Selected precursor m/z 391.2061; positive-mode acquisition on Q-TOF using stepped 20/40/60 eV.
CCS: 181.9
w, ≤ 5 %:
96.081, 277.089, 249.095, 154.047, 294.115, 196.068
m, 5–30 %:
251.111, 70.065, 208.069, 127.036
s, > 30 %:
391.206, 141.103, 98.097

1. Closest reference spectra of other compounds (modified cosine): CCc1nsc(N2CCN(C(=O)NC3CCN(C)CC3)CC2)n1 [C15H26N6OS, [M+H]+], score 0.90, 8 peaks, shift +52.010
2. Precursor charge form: [M+H]+
3. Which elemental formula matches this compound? C19H24F2N6O
4. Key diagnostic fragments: 70.065 = pyrrolinium (proline/pyrrolidine immonium)
5. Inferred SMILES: CN1CCCC1CNC(=O)N1CCn2c(Cc3cccc(F)c3F)nnc2C1
